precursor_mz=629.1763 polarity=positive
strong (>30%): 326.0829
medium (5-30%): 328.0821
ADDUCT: [2M+Na]+
NEUTRAL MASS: 303.0929
FORMULA: C16H17NO3S
INSTRUMENT: Bruker timsTOF Pro 2
COLLISION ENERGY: 20 eV
CCS: 244.3
